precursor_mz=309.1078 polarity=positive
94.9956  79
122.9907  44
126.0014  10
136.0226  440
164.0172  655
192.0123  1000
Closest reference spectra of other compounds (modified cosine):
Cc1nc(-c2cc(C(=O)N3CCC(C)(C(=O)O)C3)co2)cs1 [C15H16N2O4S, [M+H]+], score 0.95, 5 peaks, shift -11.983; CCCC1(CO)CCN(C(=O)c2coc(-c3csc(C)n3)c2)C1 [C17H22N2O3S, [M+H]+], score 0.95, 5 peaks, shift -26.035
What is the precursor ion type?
[M+H]+
Candidate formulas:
C15H17FN2O2S (+3.4 ppm), C8H20ClF2N4O2P (+8.0 ppm), C8H18F2N2O8 (-8.4 ppm), C20H17FS (-9.7 ppm); 57 CHNOPSFCl formulas within 10 ppm
Formula:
C15H17FN2O2S
Q: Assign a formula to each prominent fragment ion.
192.0123 C9H6NO2S+
SMILES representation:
Cc1nc(-c2cc(C(=O)N3CCCC(C)(F)C3)co2)cs1
Which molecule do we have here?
3-fluoro-3-methyl-1-[5-(2-methyl-1,3-thiazol-4-yl)furan-3-carbonyl]piperidine
Which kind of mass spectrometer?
Bruker timsTOF Pro 2
Collision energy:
40 eV
Collision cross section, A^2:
172.7
